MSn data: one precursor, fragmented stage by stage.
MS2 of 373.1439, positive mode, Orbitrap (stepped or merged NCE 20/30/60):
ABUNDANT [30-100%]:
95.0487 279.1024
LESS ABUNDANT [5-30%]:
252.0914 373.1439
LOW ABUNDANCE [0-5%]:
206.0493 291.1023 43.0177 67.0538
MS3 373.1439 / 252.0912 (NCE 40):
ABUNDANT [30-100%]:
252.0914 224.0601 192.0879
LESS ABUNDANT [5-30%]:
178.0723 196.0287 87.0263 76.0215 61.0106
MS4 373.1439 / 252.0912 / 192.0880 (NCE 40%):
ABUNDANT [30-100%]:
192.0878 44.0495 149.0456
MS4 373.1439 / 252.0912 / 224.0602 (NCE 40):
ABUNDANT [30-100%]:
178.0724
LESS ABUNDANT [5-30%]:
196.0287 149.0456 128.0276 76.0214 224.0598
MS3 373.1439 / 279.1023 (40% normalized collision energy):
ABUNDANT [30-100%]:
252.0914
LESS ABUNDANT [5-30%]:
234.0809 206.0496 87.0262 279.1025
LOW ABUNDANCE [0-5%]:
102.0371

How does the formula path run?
C17H21N6O2S+, minus C6H6O gives C11H15N6OS+
Question: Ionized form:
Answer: [M+H]+
Question: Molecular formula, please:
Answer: C17H20N6O2S
Question: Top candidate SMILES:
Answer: Cc1ccc(CNC(=O)c2nc(N3CCSCC3)c3cnn(C)c3n2)o1
Question: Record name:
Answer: 1-METHYL-N-[(5-METHYLFURAN-2-YL)METHYL]-4-(THIOMORPHOLIN-4-YL)-1H-PYRAZOLO[3,4-D]PYRIMIDINE-6-CARBOXAMIDE
